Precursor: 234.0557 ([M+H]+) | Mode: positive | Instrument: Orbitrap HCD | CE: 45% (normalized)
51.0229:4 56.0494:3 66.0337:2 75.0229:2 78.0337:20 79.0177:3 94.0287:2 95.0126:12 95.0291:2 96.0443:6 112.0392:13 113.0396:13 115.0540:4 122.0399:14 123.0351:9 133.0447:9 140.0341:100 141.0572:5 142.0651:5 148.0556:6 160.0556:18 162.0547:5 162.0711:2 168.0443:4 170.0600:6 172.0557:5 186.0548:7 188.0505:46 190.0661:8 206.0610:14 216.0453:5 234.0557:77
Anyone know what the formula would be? C12H8FNO3
For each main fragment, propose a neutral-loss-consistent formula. 188.0505 C11H7FNO+; 140.0341 C6H6NO3+; 78.0337 C5H4N+
Precursor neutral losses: CH2O2 (formic acid (or H2O + CO)) to 188.0505
Which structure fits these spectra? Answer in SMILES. O=C(O)c1ccc(=O)n(-c2cccc(F)c2)c1
